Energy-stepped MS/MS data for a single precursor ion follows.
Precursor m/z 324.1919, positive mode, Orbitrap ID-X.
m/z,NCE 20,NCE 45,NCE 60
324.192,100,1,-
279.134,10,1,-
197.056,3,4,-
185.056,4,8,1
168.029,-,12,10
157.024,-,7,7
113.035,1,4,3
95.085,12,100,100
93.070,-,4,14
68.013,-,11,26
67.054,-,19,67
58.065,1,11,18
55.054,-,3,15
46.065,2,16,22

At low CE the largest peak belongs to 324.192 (C16H26N3O4+); by high CE, 95.085 (C7H11+) is largest.
How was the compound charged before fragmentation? [M+H]+
Composition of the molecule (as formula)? C16H25N3O4
Suggested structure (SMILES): CCOC(=O)c1cc(C(=O)NCC2(CN(C)C)CCCC2)on1
